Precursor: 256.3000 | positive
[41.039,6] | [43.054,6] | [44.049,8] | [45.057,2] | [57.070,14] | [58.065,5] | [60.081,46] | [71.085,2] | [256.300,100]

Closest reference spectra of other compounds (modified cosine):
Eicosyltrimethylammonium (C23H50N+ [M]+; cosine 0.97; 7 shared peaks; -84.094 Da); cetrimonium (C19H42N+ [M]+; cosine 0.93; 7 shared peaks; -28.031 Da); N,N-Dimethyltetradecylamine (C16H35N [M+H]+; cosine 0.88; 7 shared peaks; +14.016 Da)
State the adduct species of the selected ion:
[M]+
Based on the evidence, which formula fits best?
C17H38N+
Which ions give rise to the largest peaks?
60.081 C3H10N+, 57.070 C4H9+, 44.049 C2H6N+
Proposed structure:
CCCCCCCCCCCCCC[N+](C)(C)C
Proper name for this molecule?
Trimethyltetradecylammonium
Which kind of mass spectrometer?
Orbitrap ID-X
Collision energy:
merged NCE 20/60
